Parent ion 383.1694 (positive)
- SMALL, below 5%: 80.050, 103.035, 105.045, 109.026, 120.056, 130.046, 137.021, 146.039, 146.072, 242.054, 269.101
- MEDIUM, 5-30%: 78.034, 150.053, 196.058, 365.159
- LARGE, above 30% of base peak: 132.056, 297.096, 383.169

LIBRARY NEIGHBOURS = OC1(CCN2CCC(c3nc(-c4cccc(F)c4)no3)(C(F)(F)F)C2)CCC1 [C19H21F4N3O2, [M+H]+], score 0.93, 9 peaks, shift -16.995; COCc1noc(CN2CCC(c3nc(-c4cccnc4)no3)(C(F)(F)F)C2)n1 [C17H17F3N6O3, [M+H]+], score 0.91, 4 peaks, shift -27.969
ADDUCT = [M+H]+
NEUTRAL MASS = 382.1617
FORMULA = C18H21F3N4O2
GROUPS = alcohol; tertiary amine; pyridine; pyrrolidine; trifluoromethyl
SMILES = OC1(CCN2CCC(c3nc(-c4cccnc4)no3)(C(F)(F)F)C2)CCC1
INSTRUMENT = Bruker timsTOF Pro 2
COLLISION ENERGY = 20/40/60 eV combined
CCS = 184.0
